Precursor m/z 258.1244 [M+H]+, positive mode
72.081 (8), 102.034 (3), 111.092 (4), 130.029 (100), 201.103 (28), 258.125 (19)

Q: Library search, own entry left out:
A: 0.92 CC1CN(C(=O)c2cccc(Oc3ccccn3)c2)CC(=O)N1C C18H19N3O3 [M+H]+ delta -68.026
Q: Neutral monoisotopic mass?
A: 257.1164
Q: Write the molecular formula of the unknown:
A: C14H15N3O2
Q: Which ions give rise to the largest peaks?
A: 201.103 C12H13N2O+; 130.029 C8H4NO+; 111.092 C6H11N2+; 102.034 C7H4N+; 72.081 C4H10N+
Q: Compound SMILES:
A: C1(=O)CN(C(=O)c2cccc(C#N)c2)CC(C)N1C
Q: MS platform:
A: Bruker timsTOF Pro 2
Q: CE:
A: 20 eV
Q: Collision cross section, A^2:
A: 165.8
